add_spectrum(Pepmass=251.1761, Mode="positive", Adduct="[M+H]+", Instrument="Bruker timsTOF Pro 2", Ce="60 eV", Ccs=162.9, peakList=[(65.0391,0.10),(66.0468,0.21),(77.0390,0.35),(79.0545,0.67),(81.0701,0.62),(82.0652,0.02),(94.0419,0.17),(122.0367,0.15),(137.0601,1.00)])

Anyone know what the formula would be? C14H22N2O2. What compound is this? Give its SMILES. CCc1oc(C(=O)N2CCC(CNC)C2)cc1C. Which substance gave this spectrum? {[1-(5-ethyl-4-methylfuran-2-carbonyl)pyrrolidin-3-yl]methyl}(methyl)amine.
